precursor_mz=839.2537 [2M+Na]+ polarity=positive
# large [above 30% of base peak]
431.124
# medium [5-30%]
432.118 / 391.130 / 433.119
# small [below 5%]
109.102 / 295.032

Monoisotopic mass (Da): 408.1331
Give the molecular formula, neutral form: C17H23F3N2O4S
Assign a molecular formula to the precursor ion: C34H46F6N4NaO8S2+
Assigned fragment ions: 109.102 C8H13+
Substructures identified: amide, alcohol, sulfonamide, benzene ring, trifluoromethyl
Report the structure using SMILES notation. CC(C)C(O)C1(CNS(=O)(=O)c2ccc(C(=O)NCC(F)(F)F)cc2)CC1
Title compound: 4-({[1-(1-hydroxy-2-methylpropyl)cyclopropyl]methyl}sulfamoyl)-N-(2,2,2-trifluoroethyl)benzamide
Instrument: Bruker timsTOF Pro 2
CE: 40 eV
CCS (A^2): 284.2
